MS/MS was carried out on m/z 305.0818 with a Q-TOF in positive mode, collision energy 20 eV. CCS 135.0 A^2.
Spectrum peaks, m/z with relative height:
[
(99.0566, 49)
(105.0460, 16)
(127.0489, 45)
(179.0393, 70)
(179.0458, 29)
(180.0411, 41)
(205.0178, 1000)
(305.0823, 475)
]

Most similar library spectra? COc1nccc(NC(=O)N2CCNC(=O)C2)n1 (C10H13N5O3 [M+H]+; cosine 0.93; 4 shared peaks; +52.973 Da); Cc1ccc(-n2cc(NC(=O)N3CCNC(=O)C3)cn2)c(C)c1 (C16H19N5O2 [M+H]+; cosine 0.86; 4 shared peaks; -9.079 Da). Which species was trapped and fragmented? [M+H]+. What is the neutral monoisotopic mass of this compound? 304.0742. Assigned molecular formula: C12H12N6O2S. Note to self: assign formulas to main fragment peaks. 205.0178 C8H5N4OS+, 179.0393 C7H7N4S+, 99.0566 C4H7N2O+. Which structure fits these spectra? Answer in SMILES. O=C1CN(C(=O)Nc2nnc(-c3ccccn3)s2)CCN1.
